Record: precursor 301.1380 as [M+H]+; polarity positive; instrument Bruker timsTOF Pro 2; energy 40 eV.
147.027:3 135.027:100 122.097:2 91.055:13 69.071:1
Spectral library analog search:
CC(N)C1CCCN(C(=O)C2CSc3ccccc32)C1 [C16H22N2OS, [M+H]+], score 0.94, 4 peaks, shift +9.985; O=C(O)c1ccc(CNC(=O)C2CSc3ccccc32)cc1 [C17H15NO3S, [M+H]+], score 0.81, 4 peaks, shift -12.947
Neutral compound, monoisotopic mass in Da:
300.1296
Candidate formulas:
C14H21FN2O2S (-0.2 ppm), C8H21ClN6O4 (-1.9 ppm), C7H21FN8S2 (-2.5 ppm), C17H20N2OS (+3.6 ppm), C10H17FN8S (+8.8 ppm); 36 CHNOPSFCl formulas within 10 ppm
Formula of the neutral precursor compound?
C17H20N2OS
Any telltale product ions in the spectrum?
91.055 = benzyl/tropylium
Which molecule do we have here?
N-(2-cyanoethyl)-N-(1-cyclopropylethyl)-2,3-dihydro-1-benzothiophene-3-carboxamide
Proposed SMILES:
CC(C1CC1)N(CCC#N)C(=O)C1CSc2ccccc21
